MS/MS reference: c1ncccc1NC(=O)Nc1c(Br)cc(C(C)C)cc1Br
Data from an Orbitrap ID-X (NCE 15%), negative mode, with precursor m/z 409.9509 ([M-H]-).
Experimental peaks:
Dominant (above 30% of base peak): m/z 93.046 [C5H5N2-], 289.917 [C9H10Br2N-]
Intermediate (5-30%): m/z 409.949
